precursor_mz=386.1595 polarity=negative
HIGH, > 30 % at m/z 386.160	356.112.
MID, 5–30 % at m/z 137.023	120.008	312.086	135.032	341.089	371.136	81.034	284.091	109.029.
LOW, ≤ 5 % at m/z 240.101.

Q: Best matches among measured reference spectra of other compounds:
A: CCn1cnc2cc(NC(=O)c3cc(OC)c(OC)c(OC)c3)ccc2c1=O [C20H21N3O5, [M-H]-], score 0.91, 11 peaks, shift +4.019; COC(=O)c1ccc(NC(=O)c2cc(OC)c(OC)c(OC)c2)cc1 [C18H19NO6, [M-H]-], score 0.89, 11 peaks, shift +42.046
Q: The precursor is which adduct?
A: [M-H]-
Q: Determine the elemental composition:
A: C21H25NO6
Q: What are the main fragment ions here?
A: 371.136 C20H21NO6-, 356.112 C19H18NO6-, 312.086 C17H14NO5-, 135.032 C7H5NO2-, 81.034 C5H5O-
Q: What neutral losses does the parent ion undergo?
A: CH3 (a methyl radical) to 371.136
Q: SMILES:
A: COc1cc(C(=O)Nc2ccc(C(=O)OCC(C)C)cc2)cc(OC)c1OC
Q: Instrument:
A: Orbitrap ID-X
Q: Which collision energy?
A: NCE 20/45/60 merged
